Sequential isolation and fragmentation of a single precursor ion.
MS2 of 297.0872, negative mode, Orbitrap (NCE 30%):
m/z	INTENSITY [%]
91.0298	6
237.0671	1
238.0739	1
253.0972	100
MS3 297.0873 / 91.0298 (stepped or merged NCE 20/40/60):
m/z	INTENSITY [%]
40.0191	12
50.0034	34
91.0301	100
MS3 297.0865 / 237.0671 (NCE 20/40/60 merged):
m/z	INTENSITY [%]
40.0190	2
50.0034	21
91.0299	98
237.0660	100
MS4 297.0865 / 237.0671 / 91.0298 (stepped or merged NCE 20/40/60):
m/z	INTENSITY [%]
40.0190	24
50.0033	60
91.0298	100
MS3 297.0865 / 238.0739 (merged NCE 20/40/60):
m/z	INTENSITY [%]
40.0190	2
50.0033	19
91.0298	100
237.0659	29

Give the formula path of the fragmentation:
C16H13N2O4-, minus C2H4O2 gives C14H9N2O2-
C16H13N2O4-, minus C2H3O2 gives C14H10N2O2-
- Ion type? [M-H]-
- Formula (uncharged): C16H14N2O4
- State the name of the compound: amlexanox
- What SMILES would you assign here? CC(C)c1ccc2oc3nc(N)c(C(=O)O)cc3c(=O)c2c1
